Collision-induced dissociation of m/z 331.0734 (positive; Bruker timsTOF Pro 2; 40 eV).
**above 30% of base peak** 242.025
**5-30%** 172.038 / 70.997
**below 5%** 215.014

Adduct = [M+H]+
Neutral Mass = 330.0650
Precursor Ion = C14H14F3N2O2S+
Fragments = 242.025 C11H7F3NS+
Formula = C14H13F3N2O2S
Rdbe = 8
Groups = amide, methoxy, benzene ring, thiazole, trifluoromethyl
Smiles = c1sc(-c2ccc(C(F)(F)F)cc2)nc1CNC(=O)COC
